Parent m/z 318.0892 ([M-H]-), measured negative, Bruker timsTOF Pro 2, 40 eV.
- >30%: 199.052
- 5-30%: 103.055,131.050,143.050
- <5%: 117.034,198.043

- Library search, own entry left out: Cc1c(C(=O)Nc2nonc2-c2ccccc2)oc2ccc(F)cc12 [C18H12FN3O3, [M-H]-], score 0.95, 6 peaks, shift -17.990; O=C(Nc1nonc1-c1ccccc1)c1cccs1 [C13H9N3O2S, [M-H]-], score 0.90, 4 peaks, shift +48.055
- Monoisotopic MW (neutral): 319.0957
- Suggest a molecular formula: C18H13N3O3
- formula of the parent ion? C18H12N3O3-
- Annotate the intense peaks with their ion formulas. 143.050 C10H7O-, 131.050 C9H7O-, 103.055 C8H7-
- Assigned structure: Cc1c(C(=O)Nc2nonc2-c2ccccc2)oc2ccccc12
